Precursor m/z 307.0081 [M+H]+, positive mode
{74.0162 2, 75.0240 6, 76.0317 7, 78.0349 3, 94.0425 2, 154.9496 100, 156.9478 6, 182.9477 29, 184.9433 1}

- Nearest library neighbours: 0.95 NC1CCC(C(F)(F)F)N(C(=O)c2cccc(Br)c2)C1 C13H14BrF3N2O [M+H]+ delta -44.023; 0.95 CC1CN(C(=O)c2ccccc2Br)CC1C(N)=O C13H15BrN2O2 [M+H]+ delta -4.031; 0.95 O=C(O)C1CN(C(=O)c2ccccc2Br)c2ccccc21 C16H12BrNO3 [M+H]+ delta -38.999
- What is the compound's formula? C13H11BrN2O2
- Which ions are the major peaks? 154.9496 C6H4Br+; 78.0349 C5H4N+; 76.0317 C6H4+; 75.0240 C6H3+
- What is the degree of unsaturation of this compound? 9
- Elucidated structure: COc1cccnc1NC(=O)c1ccccc1Br
- Instrument: Bruker timsTOF Pro 2
- Which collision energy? 60 eV
- CCS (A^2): 154.0
